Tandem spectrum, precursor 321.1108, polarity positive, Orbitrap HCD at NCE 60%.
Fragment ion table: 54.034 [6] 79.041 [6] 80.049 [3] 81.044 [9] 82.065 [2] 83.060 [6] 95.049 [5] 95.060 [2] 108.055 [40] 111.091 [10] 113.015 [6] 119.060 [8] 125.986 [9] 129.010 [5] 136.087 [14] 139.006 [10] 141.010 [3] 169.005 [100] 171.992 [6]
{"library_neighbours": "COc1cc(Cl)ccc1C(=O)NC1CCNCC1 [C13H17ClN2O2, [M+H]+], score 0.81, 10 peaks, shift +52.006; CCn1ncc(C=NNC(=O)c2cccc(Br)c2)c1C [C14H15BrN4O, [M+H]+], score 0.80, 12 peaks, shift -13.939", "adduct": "[M+H]+", "neutral_mass": "320.1040", "formula": "C15H17ClN4O2", "rdbe": "9", "smiles": "CCn1ncc(C=NNC(=O)c2cc(Cl)ccc2OC)c1C"}
